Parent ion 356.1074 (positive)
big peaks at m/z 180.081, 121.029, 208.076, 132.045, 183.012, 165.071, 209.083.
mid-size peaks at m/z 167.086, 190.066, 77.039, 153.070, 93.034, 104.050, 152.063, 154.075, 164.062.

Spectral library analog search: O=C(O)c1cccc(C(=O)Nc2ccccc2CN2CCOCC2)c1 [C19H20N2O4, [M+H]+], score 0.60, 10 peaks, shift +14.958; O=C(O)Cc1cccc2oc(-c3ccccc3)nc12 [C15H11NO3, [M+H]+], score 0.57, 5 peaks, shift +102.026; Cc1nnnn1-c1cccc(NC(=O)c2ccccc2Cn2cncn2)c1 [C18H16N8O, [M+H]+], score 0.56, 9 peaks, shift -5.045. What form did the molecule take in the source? [M+H]+. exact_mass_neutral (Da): 355.0991. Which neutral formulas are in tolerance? C16H22NO4PS (-1.7 ppm), C18H17N3O3S (+3.0 ppm), C7H18Cl2F3N9 (-3.7 ppm); 94 CHNOPSFCl formulas within 10 ppm. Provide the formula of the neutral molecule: C18H17N3O3S. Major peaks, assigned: 208.076 C14H10NO+, 180.081 C13H10N+, 132.045 C8H6NO+. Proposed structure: CS(=O)(=O)c1ccc(C(=O)Nc2cccc(Cn3ccnc3)c2)cc1. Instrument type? Bruker timsTOF Pro 2. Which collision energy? 60 eV. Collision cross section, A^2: 174.6.
